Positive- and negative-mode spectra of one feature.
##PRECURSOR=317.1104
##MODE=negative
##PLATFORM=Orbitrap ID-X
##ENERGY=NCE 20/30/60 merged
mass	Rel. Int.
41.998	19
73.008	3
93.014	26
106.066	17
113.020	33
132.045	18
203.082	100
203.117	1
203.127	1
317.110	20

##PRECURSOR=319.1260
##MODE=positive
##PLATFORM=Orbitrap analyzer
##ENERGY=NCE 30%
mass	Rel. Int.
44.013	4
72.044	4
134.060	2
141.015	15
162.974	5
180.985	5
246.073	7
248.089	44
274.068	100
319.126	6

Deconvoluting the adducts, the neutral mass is 318.1177 from 317.1104 as [M-H]-, 318.1187 from 319.1260 as [M+H]+.
- Give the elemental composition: C17H16F2N2O2
- Which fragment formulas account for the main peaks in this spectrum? from the [M-H]- precursor, 203.082 C11H11N2O2-; 132.045 C8H6NO-; 113.020 C6H3F2-; 93.014 C6H2F-; 41.998 CNO-
- In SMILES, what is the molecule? CCNC(=O)c1ccc(C)c(NC(=O)c2cccc(F)c2F)c1
